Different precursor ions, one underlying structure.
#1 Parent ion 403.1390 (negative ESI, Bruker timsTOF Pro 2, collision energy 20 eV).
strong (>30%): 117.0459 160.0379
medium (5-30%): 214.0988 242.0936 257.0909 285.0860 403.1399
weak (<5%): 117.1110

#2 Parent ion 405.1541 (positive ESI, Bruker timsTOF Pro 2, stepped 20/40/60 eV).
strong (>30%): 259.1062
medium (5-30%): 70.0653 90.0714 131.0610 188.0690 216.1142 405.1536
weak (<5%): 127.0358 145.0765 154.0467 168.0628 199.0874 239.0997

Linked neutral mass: 404.1463 from 403.1390 as [M-H]-; 404.1468 from 405.1541 as [M+H]+
Formula: C20H19F3N4O2
Fragments: from the [M-H]- precursor, 257.0909 C12H12F3N2O-; 242.0936 C13H12N3O2-; 214.0988 C12H12N3O-; 160.0379 C7H5F3N-; 117.0459 C7H5N2-
Smiles: N(C(=O)CN(C)C(C)C(=O)Nc1ccccc1C#N)c1ccccc1C(F)(F)F
